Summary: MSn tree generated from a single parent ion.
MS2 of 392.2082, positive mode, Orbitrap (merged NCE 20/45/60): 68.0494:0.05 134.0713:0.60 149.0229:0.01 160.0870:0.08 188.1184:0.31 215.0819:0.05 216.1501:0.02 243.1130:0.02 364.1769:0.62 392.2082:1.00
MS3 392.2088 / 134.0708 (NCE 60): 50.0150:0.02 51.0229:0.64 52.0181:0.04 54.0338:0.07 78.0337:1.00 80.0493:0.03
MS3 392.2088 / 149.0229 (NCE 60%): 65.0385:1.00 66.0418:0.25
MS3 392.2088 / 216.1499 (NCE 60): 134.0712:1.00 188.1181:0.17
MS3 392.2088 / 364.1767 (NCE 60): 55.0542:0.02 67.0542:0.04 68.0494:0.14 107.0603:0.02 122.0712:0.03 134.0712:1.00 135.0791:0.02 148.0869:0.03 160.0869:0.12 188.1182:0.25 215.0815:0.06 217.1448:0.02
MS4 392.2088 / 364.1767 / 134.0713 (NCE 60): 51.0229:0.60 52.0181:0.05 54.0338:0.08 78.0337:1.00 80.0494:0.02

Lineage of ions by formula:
C22H26N5O2+, minus C15H18N2O2 gives C7H8N3+
C22H26N5O2+, minus C9H8N2O2 gives C13H18N3+
C22H26N5O2+, minus C2H4 gives C20H22N5O2+, minus C13H14N2O2 gives C7H8N3+
1. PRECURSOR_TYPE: [M+H]+
2. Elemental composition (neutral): C22H25N5O2
3. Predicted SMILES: O=C1CN(C2CCN(c3cc(C4CCC4)ncn3)CC2)C(=O)N1c1ccccc1
